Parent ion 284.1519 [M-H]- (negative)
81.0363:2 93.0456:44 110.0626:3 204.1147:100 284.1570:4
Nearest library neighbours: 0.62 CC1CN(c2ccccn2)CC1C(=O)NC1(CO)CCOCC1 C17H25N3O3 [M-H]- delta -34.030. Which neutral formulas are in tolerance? C7H21ClFN9 (-0.2 ppm), C15H19N5O (+0.8 ppm), C9H21F2N5O3 (-7.3 ppm), C8H24N5O4P (+9.1 ppm); 15 CHNOPSFCl formulas within 10 ppm. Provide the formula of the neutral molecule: C15H19N5O. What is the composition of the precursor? C15H18N5O-. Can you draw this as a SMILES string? O=C(Nc1ccccn1)C1CCCN(Cc2ncc[nH]2)C1. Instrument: Bruker timsTOF Pro 2. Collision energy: 20/40/60 eV combined. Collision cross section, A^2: 165.5.
